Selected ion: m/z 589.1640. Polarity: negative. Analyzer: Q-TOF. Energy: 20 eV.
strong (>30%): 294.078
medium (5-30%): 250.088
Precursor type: [2M-H]-. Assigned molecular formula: C14H14FNO5. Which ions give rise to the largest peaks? 294.078 C14H13FNO5-, 250.088 C13H13FNO3-. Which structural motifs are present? carboxylic acid; amide; benzene ring; morpholine; aryl fluoride. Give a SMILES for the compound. O=C(O)C1COCCN1C(=O)C1Cc2cc(F)ccc2O1.
